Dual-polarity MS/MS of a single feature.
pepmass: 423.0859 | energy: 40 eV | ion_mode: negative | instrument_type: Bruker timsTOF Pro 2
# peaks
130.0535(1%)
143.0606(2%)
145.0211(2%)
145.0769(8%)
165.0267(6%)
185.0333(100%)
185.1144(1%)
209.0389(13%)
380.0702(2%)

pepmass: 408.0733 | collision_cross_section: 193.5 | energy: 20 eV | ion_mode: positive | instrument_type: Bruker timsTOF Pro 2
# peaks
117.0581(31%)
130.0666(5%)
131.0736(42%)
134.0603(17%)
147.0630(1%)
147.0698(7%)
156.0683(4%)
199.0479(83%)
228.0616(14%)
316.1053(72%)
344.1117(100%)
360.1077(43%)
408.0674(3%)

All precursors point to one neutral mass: 424.0932 from 423.0859 as [M-H]-; 424.0926 from 408.0733 as [M+H-NH3]+.
{"formula": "C17H15F3N6O2S", "fragments": "from the [M-H]- precursor, 209.0389 C9H9N2O2S-", "smiles": "NS(=O)(=O)c1ccc2c(c1)CCN2Cc1nnnn1-c1ccc(C(F)(F)F)cc1"}
